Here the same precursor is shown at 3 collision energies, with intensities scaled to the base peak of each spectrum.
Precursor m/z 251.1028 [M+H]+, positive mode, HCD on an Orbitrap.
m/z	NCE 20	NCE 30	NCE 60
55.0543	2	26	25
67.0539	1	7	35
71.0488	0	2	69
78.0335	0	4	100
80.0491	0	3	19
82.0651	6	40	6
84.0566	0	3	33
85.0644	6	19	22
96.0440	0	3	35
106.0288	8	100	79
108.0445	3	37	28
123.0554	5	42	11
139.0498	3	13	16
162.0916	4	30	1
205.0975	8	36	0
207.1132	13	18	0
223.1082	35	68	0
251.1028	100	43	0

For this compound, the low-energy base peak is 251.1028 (C12H15N2O4+) and the high-energy base peak is 78.0335 (C5H4N+).
Question: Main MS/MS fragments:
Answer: 223.1082 C11H15N2O3+, 207.1132 C11H15N2O2+, 205.0975 C11H13N2O2+, 139.0498 C6H7N2O2+, 123.0554 C6H7N2O+, 108.0445 C6H6NO+, 106.0288 C6H4NO+, 96.0440 C5H6NO+
Question: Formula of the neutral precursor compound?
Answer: C12H14N2O4
Question: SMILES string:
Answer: O=C(NCC1CCCO1)c1ccnc(C(=O)O)c1
Question: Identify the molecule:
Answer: 4-{[(oxolan-2-yl)methyl]carbamoyl}pyridine-2-carboxylic acid
